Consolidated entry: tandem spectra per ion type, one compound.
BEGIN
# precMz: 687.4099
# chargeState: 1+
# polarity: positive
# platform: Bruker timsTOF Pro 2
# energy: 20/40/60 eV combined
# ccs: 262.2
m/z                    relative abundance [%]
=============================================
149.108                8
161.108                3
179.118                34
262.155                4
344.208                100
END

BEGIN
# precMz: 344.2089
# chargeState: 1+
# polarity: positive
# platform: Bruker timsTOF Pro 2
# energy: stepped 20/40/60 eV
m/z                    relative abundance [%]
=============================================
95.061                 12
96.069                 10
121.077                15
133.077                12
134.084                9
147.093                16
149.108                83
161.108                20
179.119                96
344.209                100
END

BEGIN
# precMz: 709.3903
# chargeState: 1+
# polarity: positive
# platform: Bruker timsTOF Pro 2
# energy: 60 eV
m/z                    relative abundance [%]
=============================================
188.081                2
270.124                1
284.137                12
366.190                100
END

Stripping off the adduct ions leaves 343.2013 from 687.4099 as [2M+H]+, 343.2016 from 344.2089 as [M+H]+, 343.2005 from 709.3903 as [2M+Na]+.
FORMULA: C18H25N5O2
FRAGMENTS: from the [M+H]+ precursor, 179.119 C10H15N2O+; 161.108 C10H13N2+; 149.108 C9H13N2+; 147.093 C9H11N2+; 121.077 C7H9N2+
SMILES: CN(C)c1ccnc(C(=O)NC(c2nccn2C)C2CCOCC2)c1
